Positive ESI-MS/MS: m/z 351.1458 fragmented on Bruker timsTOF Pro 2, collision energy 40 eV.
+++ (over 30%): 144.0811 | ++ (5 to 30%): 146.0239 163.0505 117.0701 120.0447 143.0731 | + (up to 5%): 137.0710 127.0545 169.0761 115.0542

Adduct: [M+H]+
Neutral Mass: 350.1379
Candidate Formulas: C19H18N4O3 (+1.8 ppm), C10H23N8O2PS (-4.9 ppm), C12H23N4O6P (+8.6 ppm), C10H25F2N4O3PS (+9.2 ppm); 75 CHNOPSFCl formulas within 10 ppm
Formula: C19H18N4O3
Fragments: 163.0505 C8H7N2O2+, 146.0239 C8H4NO2+, 144.0811 C10H10N+, 143.0731 C10H9N+, 120.0447 C7H6NO+
Groups: amide; benzene ring; indole
Smiles: NC(=O)c1ccc(NC(=O)C(=O)NCCc2c[nH]c3ccccc23)cc1
